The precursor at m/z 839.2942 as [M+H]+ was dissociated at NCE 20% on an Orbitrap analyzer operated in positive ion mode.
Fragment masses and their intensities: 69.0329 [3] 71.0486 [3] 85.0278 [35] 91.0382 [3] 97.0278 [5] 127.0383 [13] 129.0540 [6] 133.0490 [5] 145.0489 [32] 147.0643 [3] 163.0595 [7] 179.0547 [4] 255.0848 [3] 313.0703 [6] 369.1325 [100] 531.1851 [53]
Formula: C39H50O20
Name: Epimedin A1
Smiles: COc1ccc(-c2oc3c(CC=C(C)C)c(OC4OC(CO)C(O)C(O)C4O)cc(O)c3c(=O)c2OC2OC(C)C(O)C(OC3OC(CO)C(O)C(O)C3O)C2O)cc1
